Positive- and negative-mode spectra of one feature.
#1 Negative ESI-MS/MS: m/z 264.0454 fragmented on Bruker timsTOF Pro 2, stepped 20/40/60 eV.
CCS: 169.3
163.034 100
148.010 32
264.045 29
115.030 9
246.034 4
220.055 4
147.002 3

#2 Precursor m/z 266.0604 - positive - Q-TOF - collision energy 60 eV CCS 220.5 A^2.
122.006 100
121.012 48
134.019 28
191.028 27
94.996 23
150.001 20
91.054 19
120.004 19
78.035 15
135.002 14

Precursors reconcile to 265.0527 from 264.0454 as [M-H]-, 265.0531 from 266.0604 as [M+H]+.
1. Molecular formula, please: C11H11N3O3S
2. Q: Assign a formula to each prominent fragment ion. from the [M+H]+ precursor, 191.028 C9H7N2OS+
3. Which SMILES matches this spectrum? Cn1cc(C(=O)NCC(=O)O)c(-c2cccs2)n1
